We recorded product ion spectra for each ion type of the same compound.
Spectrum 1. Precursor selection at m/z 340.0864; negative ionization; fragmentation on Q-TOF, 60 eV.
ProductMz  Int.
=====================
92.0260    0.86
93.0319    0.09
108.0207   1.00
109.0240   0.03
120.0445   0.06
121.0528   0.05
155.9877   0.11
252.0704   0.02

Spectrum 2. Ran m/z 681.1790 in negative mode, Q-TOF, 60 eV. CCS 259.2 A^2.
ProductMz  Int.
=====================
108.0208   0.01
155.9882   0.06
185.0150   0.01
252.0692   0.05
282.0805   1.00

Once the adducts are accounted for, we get 341.0937 from 340.0864 as [M-H]-, 341.0931 from 681.1790 as [2M-H]-.
1. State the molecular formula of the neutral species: C15H19NO6S
2. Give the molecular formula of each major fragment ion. from the [2M-H]- precursor, 282.0805 C13H16NO4S-; 252.0692 C12H14NO3S-; 155.9882 C6H4O3S-
3. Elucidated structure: CN(CC1=CCCOC1)S(=O)(=O)c1ccc(OCC(=O)O)cc1
